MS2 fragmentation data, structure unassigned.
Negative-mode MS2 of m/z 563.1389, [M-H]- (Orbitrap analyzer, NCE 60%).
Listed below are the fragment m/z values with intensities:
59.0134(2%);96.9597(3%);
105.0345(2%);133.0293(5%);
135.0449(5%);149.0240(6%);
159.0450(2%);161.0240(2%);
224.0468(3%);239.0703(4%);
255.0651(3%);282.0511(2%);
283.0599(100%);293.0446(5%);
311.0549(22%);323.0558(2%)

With [M-H]- as the ion type, we get M = 563.1389 + 1.0073 = 564.1462.
Searched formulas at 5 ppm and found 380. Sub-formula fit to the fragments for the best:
C23H28N6O7S2 +0.2 ppm, 100%
C21H22F2N10O5S -0.3 ppm, 100%
C27H28F3N2O4PS +0.4 ppm, 100%
C26H28O14 -3.1 ppm, 98%
Fragment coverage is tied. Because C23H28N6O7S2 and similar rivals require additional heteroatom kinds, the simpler C26H28O14 is chosen (-3.1 ppm; RDBE 13).
Taking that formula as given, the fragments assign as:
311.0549 C17H11O6-, loss of C9H16O8
293.0446 C17H9O5-, loss of C9H18O9
283.0599 C16H11O5-, loss of C10H16O9
239.0703 C15H11O3-, loss of C11H16O11
149.0240 C8H5O3-, loss of C18H22O11
135.0449 C8H7O2-, loss of C18H20O12
133.0293 C8H5O2-, loss of C18H22O12
Spectrum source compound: O=c1c(-c2ccc(O)cc2)coc2c(C3OC(CO)C(O)C(OC4OCC(O)C(O)C4O)C3O)c(O)cc(O)c12, C26H28O14.
Any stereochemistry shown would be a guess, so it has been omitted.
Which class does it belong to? Isoflavonoid C-glycosides
